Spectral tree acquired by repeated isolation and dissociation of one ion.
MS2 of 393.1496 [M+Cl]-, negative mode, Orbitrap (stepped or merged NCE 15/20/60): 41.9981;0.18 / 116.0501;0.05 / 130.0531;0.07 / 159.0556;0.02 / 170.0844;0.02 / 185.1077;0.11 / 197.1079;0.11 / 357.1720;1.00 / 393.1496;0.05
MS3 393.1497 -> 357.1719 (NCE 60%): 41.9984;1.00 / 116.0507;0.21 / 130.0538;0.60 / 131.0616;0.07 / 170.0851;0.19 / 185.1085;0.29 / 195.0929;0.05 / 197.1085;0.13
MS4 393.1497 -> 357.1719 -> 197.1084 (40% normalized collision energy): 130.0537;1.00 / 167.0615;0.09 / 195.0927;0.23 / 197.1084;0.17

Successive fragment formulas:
C22H22ClN4O- -(ClH)-> C22H21N4O- -(C9H8N2O)-> C13H13N2-
{"formula": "C22H22N4O", "smiles": "Cc1cc(C#N)ccc1C(=O)N1CCC(Cc2nc3ccccc3[nH]2)CC1"}
